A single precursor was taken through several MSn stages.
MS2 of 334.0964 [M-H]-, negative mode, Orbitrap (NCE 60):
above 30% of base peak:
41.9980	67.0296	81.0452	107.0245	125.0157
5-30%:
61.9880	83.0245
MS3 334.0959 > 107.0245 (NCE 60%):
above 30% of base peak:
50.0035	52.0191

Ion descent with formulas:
C16H17ClN3O3- -(C11H14ClNO2)-> C5H3N2O-
{"formula": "C16H18ClN3O3", "smiles": "O=C(O)c1ccn(CC(=O)NC(C)(C)Cc2ccccc2Cl)n1"}
